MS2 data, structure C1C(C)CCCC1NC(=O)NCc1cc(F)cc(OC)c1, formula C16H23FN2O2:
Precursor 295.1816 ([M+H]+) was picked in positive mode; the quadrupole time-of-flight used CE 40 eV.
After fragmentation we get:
strong (>30%): 139.056 [C8H8FO+]
medium (5-30%): 109.045 [C7H6F+]
weak (<5%): 91.055 [C7H7+] 97.101 [C7H13+]
